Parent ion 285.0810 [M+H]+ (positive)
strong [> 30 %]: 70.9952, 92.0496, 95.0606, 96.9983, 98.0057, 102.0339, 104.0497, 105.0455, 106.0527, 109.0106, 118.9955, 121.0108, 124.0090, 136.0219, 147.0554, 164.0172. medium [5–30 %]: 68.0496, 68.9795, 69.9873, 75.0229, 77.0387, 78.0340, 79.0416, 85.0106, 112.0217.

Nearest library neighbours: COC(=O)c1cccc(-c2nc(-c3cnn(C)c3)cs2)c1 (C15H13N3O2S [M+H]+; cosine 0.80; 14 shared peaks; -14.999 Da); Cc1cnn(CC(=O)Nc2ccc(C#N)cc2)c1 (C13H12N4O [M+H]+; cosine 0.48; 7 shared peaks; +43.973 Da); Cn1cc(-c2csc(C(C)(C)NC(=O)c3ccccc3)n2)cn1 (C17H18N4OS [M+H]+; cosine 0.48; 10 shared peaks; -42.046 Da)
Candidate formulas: C15H18Cl2O (+0.9 ppm), C14H12N4OS (+1.9 ppm), C12H17N2O2PS (-3.9 ppm), C6H11ClF2N8O (+8.7 ppm); 39 CHNOPSFCl formulas within 10 ppm
Proposed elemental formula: C14H12N4OS
Identify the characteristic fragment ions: 77.0387 = phenyl
Molecular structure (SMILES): Cn1cc(-c2csc(-c3cccc(C(N)=O)c3)n2)cn1
Which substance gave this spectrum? 3-[4-(1-methyl-1H-pyrazol-4-yl)-1,3-thiazol-2-yl]benzamide
Which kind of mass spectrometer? Bruker timsTOF Pro 2
Which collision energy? 60 eV
CCS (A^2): 167.5
